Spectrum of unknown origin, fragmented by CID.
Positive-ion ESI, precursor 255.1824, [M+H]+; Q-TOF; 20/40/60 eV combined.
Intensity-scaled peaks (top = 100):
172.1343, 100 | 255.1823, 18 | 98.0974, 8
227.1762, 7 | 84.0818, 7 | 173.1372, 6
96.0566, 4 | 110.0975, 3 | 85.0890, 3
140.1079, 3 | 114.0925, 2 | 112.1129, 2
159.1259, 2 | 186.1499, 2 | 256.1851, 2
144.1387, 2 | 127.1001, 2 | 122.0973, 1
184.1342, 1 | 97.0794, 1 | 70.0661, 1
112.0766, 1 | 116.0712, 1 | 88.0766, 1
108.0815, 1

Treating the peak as [M+H]+ leaves a neutral of 255.1824 - 1.0073 = 254.1751 Da.
Mass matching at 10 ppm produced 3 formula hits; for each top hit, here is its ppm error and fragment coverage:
C9H23FN4O3 -1.2 ppm, 4%
C12H22N4O2 +3.3 ppm, 95%
C7H23ClN8 +6.7 ppm, 3%
The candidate C12H22N4O2 wins on explained fragment intensity; error +3.3 ppm, RDBE 4.
MS2 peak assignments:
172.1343 C9H18NO2+, loss of C3H5N3
110.0975 C7H12N+, loss of C5H11N3O2
98.0974 C6H12N+, loss of C6H11N3O2
96.0566 C4H6N3+, loss of C8H17NO2
84.0818 C5H10N+, loss of C7H13N3O2
Cleavage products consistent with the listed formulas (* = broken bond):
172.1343 *CN1CC(COC)OC(C)(C)C1
96.0566 *Cc1cnnn1C
Here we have 6-(methoxymethyl)-2,2-dimethyl-4-[(1-methyl-1H-1,2,3-triazol-5-yl)methyl]morpholine, C12H22N4O2, whose SMILES is COCC1CN(Cc2cnnn2C)CC(C)(C)O1.
